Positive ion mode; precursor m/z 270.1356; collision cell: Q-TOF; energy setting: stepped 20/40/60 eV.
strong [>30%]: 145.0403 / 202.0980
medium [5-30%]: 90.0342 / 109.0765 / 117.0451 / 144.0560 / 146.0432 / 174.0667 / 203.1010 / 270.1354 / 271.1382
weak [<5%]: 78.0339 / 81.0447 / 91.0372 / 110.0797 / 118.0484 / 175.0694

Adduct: [M+H]+
Formula: C14H15N5O
Fragments: 202.0980 C11H12N3O+; 174.0667 C9H8N3O+; 145.0403 C8H5N2O+; 117.0451 C7H5N2+; 109.0765 C6H9N2+
Smiles: O=C(NCCCn1cccn1)c1cn2ccccc2n1
